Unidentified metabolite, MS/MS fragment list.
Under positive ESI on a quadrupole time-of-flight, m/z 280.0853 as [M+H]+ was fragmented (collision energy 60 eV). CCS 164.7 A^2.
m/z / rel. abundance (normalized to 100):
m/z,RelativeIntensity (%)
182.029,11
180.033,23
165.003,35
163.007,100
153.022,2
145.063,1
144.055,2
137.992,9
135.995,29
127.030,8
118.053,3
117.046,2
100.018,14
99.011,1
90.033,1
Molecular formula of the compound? C13H14ClN3O2. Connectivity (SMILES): OC1CC(Nc2ccc3cc(Cl)cnc3n2)CC1O.
